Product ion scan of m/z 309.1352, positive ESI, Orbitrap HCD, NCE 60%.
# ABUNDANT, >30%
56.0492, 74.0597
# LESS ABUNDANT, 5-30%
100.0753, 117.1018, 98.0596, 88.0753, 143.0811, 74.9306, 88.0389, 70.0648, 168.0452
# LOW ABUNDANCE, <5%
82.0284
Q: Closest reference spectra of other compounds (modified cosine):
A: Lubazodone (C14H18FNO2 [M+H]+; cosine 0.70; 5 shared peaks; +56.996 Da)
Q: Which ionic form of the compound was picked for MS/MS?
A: [M+H]+
Q: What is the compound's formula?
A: C14H17FN4O3
Q: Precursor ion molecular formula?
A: C14H18FN4O3+
Q: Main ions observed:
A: 117.1018 C5H13N2O+; 100.0753 C5H10NO+; 98.0596 C5H8NO+; 74.0597 C3H8NO+; 56.0492 C3H6N+
Q: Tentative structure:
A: NCC1CN(C(=O)NCc2noc3ccc(F)cc23)CCO1
